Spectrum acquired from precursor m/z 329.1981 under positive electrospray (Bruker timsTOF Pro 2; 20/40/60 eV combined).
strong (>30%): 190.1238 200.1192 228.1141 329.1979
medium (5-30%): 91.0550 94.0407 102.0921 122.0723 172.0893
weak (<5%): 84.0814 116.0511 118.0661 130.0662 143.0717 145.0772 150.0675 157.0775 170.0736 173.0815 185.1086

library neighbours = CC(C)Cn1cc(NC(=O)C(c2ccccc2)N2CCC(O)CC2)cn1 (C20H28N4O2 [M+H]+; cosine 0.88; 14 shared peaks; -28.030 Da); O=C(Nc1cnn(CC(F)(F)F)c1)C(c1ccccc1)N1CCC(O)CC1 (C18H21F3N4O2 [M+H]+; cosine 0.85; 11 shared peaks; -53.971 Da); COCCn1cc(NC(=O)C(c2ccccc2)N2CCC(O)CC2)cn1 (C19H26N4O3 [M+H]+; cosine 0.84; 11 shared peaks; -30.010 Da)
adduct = [M+H]+
neutral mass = 328.1899
candidate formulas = C18H24N4O2 (+2.7 ppm), C12H26F2N4O4 (-4.2 ppm), C13H30FN2O4P (-5.8 ppm), C13H22F2N8 (-8.3 ppm); 29 CHNOPSFCl formulas within 10 ppm
formula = C18H24N4O2
smiles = CCn1cc(NC(=O)C(c2ccccc2)N2CCC(O)CC2)cn1
